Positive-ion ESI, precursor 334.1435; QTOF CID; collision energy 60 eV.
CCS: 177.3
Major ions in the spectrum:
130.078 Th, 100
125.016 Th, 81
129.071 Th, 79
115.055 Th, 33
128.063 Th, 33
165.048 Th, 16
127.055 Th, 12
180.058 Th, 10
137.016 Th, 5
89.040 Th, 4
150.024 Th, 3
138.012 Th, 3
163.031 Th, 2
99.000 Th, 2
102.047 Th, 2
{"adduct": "[M+H]+", "formula": "C16H20ClN5O", "smiles": "N1(C(=O)NCc2cn(CC)nn2)CCCC1c1ccccc1Cl"}
